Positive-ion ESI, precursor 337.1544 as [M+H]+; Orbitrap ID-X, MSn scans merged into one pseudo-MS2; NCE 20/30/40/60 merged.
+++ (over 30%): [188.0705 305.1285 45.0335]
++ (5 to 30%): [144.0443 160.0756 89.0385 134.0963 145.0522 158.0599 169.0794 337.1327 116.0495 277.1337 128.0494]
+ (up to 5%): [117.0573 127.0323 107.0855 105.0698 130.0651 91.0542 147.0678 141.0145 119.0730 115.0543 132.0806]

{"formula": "C20H20N2O3", "smiles": "COC(=O)c1cn(CC(=O)Nc2cccc(C)c2C)c2ccccc12"}
